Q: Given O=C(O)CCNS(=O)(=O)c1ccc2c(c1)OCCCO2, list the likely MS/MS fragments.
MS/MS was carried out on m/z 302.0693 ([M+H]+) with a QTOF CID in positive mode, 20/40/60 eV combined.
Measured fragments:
77.0387 84 C6H5+
91.0539 71 C7H7+
107.0131 535 C6H3O2+
149.0601 610 C9H9O2+
165.0534 58
177.0663 69
213.0223 999 C9H9O4S+
242.0489 316 C10H12NO4S+
